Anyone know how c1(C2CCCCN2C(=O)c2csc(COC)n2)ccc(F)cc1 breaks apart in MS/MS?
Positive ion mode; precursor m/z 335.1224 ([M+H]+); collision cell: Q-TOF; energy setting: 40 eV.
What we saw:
156.012 100
146.053 23
161.077 20
109.045 10
126.001 9
98.006 7
220.023 7
158.008 5
286.070 5
135.061 5
112.022 4
133.045 4
229.043 3
274.069 3
186.038 2
159.061 2
